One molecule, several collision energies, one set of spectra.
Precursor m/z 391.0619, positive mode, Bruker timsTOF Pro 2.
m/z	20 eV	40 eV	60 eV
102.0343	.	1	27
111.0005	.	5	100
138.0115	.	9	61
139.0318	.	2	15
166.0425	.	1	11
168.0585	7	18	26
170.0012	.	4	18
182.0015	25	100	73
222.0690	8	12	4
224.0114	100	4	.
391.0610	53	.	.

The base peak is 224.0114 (C10H7ClNO3+) when the collision energy is low and 111.0005 (C6H4Cl+) when it is high.
{"adduct": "[M+H]+", "fragments": "224.0114 C10H7ClNO3+; 222.0690 C12H13ClNO+; 182.0015 C8H5ClNO2+; 170.0012 C7H5ClNO2+; 168.0585 C9H11ClN+; 166.0425 C9H9ClN+; 139.0318 C8H8Cl+; 138.0115 C7H5ClN+", "formula": "C19H16Cl2N2O3", "smiles": "O=C(CCn1c(=O)oc2cc(Cl)ccc21)N1CCc2cc(Cl)ccc2C1", "name": "6-chloro-3-[3-(6-chloro-1,2,3,4-tetrahydroisoquinolin-2-yl)-3-oxopropyl]-2,3-dihydro-1,3-benzoxazol-2-one"}
